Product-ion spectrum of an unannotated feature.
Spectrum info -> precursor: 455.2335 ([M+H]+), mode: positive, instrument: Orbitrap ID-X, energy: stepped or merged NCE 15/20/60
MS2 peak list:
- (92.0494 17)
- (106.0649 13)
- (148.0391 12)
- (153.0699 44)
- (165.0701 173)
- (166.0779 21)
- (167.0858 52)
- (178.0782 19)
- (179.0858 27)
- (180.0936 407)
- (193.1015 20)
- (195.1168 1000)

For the [M+H]+ case the neutral comes to 455.2335 - 1.0073 = 454.2262 Da.
Elemental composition C29H30N2O3 (+1.3 ppm, RDBE 16), picked from 74 formulas within 5 ppm.
Annotated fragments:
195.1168 C15H15+, loss of C14H16N2O3
180.0936 C14H12+, loss of C15H19N2O3
Hence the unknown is Cc1ccc(C(NC(=O)Cc2ccc(OCc3c(C)noc3C)cc2)c2ccccc2)c(C)c1, corresponding to C29H30N2O3.
